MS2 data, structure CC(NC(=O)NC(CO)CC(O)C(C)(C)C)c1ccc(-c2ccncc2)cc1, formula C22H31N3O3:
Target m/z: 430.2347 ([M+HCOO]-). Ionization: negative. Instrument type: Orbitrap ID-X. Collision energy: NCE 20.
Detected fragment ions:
#1 44.998 | 0.16
#2 160.134 | 0.10 C8H18NO2-
#3 186.113 | 0.15 C9H16NO3-
#4 223.087 | 0.06 C14H11N2O-
#5 384.229 | 1.00 C22H30N3O3-
